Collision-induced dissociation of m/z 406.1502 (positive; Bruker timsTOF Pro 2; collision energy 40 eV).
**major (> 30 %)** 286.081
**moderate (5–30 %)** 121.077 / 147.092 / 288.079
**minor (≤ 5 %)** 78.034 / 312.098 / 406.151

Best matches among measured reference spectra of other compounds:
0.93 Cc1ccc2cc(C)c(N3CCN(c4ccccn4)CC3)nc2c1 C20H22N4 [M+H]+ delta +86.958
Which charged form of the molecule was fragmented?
[M+H]+
What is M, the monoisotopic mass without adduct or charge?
405.1423
Provide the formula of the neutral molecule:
C22H20FN5S
Identify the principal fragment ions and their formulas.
286.081 C15H13FN3S+; 147.092 C9H11N2+; 121.077 C7H9N2+
Deduced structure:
Cc1sc2ncnc(N3CCN(c4ccccn4)CC3)c2c1-c1ccc(F)cc1
